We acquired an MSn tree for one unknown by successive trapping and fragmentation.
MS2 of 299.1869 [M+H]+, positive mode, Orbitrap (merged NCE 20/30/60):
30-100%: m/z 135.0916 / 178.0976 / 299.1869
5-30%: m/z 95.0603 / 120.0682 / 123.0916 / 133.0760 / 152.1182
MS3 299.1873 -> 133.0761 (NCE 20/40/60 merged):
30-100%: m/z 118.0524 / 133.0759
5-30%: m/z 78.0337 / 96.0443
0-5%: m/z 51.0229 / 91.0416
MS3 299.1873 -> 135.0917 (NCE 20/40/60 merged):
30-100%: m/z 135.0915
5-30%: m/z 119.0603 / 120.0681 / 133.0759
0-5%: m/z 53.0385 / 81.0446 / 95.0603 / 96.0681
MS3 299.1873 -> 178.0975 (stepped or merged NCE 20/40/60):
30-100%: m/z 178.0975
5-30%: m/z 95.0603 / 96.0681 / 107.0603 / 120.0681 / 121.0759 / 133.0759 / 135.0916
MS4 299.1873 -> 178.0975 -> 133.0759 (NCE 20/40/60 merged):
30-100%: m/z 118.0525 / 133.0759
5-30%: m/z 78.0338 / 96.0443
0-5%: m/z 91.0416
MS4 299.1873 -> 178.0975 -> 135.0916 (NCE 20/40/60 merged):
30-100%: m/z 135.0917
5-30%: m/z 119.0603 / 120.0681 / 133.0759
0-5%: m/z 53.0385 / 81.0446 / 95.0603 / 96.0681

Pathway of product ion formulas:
C17H23N4O+ -(C9H14N2O)-> C8H9N2+
C17H23N4O+ -(C9H12N2O)-> C8H11N2+
C17H23N4O+ -(C8H11N)-> C9H12N3O+ -(CH3NO)-> C8H9N2+
C17H23N4O+ -(C8H11N)-> C9H12N3O+ -(CHNO)-> C8H11N2+
State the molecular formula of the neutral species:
C17H22N4O
Proposed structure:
Cn1ccnc1C1CCN(C(=O)NCCc2ccccc2)C1
